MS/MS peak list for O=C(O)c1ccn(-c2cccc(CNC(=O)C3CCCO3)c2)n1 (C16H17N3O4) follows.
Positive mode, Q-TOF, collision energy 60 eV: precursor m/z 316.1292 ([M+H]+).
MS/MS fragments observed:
89.040	32	C7H5+
103.055	27
128.050	38	C9H6N+
129.058	31	C9H7N+
130.066	49	C9H8N+
155.061	100	C10H7N2+
183.056	28	C11H7N2O+
185.072	31	C11H9N2O+
CCS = 172.2
